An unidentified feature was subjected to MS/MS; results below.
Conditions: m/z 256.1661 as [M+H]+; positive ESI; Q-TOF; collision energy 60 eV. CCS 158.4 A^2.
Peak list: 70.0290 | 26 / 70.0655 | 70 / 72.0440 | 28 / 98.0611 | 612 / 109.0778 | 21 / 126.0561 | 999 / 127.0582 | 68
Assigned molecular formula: C12H21N3O3
Substructures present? amide; imide; tertiary amine
Can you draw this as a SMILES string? CC(C)NC(=O)CN(C)CCN1C(=O)CCC1=O
Give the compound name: 2-{[2-(2,5-dioxopyrrolidin-1-yl)ethyl](methyl)amino}-N-(propan-2-yl)acetamide
